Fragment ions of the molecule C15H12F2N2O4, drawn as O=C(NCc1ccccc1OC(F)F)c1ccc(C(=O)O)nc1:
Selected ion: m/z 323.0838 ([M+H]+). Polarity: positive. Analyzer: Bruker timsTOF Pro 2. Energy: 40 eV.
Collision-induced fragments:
> 30 %: 109.0453; 157.0463
5–30 %: 91.0547; 107.0495; 134.0597
≤ 5 %: 124.0218
CCS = 173.8
